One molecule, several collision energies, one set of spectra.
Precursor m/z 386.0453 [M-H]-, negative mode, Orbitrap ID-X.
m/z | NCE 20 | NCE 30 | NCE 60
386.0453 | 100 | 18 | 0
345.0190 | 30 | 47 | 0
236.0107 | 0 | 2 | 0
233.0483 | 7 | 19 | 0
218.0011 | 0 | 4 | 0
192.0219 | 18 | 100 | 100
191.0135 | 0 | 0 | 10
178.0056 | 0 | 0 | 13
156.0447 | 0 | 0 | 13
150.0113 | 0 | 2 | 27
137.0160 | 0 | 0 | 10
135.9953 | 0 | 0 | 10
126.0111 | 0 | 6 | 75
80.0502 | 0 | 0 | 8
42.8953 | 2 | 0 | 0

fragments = 233.0483 C12H10ClN2O-, 178.0056 C9H5ClNO-, 150.0113 C8H5ClN-, 137.0160 C8H6Cl-, 135.9953 C7H3ClN-, 126.0111 C6H5ClN-
formula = C19H15Cl2N3O2
smiles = Cc1cc(C(=CNc2ccc(Cl)cc2)C(=O)Nc2ccc(Cl)cc2)on1
name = CCMI
